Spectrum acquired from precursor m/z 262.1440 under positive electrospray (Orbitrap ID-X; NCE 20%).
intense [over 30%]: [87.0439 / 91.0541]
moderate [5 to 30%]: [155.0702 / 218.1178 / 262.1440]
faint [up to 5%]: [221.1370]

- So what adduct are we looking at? [M+H]+
- Exact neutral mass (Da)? 261.1365
- Empirical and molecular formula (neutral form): C15H19NO3
- Fragment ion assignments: 155.0702 C8H11O3+, 91.0541 C7H7+, 87.0439 C4H7O2+
- Predicted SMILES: CC1(C2(C(=O)NCc3ccccc3)CC2)OCCO1
